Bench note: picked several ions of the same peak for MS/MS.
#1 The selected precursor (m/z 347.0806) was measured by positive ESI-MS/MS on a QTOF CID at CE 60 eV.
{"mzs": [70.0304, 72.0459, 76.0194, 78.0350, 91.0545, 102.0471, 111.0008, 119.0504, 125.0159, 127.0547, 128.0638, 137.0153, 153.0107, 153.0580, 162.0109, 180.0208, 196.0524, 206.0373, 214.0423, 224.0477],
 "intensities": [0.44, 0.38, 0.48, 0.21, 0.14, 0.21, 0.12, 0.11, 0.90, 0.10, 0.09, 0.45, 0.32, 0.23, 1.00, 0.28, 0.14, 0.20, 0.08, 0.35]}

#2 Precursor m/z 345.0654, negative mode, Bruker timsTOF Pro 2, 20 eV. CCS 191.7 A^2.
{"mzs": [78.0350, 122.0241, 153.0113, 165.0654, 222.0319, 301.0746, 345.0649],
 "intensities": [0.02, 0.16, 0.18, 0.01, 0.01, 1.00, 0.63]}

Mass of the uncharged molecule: 346.0733 from 347.0806 as [M+H]+; 346.0727 from 345.0654 as [M-H]-.
1. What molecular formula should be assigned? C17H15ClN2O4
2. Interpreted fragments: from the [M-H]- precursor, 301.0746 C16H14ClN2O2-; 153.0113 C8H6ClO-; 122.0241 C6H4NO2-
3. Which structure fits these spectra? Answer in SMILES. O=C(O)c1ccc(C(=O)N2CCOC(c3ccc(Cl)cc3)C2)cn1
